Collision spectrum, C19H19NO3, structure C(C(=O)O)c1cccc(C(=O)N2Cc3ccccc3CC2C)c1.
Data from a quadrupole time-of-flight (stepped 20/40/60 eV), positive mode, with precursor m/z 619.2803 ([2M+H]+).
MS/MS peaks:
310.1445 100 C19H20NO3+
163.0396 30 C9H7O3+
131.0871 5 C10H11+
119.0499 4 C8H7O+
